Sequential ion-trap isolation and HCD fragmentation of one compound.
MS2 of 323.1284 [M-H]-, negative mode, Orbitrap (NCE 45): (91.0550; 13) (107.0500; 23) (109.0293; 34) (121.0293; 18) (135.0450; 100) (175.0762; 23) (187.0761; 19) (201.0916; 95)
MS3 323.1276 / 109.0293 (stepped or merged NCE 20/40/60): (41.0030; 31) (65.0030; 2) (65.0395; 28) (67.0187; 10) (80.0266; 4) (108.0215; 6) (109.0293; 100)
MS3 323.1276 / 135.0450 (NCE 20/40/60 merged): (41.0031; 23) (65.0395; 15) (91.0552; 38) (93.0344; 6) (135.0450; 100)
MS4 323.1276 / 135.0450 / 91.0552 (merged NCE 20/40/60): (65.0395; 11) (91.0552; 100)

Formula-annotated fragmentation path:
C20H19O4-, minus C14H14O2 gives C6H5O2-
C20H19O4-, minus C12H12O2 gives C8H7O2-, minus CO2 gives C7H7-
{"formula": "C20H20O4", "smiles": "C1=Cc2c(ccc3c2OCC(c2ccc(O)cc2O)C3)OC1(C)C", "name": "Glabridin"}
